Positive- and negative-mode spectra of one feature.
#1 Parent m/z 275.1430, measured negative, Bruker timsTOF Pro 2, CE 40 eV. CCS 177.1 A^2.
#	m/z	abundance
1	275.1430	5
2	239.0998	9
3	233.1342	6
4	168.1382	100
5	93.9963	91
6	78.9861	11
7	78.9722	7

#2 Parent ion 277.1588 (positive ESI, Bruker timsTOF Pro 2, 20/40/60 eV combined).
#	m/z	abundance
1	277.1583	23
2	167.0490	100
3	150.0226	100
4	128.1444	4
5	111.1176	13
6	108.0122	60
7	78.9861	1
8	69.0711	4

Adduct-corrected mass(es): 276.1503 from 275.1430 as [M-H]-; 276.1515 from 277.1588 as [M+H]+.
Which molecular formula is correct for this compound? C12H24N2O3S. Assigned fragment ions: from the [M-H]- precursor, 233.1342 C10H21N2O2S-, 93.9963 CH4NO2S-, 78.9861 CH3O2S-, 78.9722 HNO2S-. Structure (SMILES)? CS(=O)(=O)NCCC(=O)NC1CCCCCCC1.
